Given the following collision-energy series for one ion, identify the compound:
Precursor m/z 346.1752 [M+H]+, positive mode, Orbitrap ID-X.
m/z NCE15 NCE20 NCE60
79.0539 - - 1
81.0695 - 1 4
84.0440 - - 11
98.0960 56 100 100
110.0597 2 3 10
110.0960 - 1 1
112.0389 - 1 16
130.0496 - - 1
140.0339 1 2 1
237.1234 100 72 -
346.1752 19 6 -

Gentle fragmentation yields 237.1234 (C12H17N2O3+) as the main ion, while stronger fragmentation makes 98.0960 (C6H12N+) the main ion.
1. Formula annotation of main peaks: 237.1234 C12H17N2O3+; 112.0389 C5H6NO2+; 110.0597 C6H8NO+; 98.0960 C6H12N+; 84.0440 C4H6NO+
2. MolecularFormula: C18H23N3O4
3. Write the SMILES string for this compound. Cc1cccnc1OCC1CCN(C(=O)CN2C(=O)CCC2=O)CC1
